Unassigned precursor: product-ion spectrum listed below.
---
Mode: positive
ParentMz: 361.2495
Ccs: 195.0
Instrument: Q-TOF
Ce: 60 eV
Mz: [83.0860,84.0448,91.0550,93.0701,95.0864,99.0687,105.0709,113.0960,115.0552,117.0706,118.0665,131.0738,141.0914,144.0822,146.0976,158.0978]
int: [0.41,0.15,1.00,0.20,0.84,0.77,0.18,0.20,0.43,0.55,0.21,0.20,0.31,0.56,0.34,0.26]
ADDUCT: [M+H]+
FORMULA: C21H32N2O3
SMILES: CCC1CC(C(=O)N(C)CC2OCCN(C)C2c2ccccc2)CCO1
NAME: 2-ethyl-N-methyl-N-{[(2S,3S)-4-methyl-3-phenylmorpholin-2-yl]methyl}oxane-4-carboxamide
